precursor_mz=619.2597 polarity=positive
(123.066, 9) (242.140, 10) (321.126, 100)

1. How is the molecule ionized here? [2M+Na]+
2. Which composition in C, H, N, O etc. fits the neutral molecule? C14H22N2O3S
3. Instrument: Bruker timsTOF Pro 2
4. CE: 20/40/60 eV combined
5. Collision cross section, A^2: 240.9
